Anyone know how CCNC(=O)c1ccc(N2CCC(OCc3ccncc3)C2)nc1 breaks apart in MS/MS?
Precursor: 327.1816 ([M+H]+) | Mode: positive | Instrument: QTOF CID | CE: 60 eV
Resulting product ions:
abundant: 92.050 / 178.098 / 173.072 / 118.066 / 145.077 / 133.041 / 78.035.
